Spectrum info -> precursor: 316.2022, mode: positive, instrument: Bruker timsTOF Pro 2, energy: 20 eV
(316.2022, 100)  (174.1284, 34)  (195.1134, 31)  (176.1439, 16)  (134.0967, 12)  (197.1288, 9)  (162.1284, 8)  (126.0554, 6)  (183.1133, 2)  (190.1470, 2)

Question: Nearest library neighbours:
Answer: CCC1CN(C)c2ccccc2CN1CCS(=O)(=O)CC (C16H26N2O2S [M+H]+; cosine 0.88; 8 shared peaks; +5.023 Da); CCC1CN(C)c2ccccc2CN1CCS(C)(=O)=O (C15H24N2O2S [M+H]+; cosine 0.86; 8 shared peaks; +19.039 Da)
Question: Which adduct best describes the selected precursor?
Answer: [M+H]+
Question: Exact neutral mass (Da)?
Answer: 315.1947
Question: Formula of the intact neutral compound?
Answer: C18H25N3O2
Question: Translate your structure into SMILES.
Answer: CCC1CN(C)c2ccccc2CN1CCN1C(=O)CCC1=O
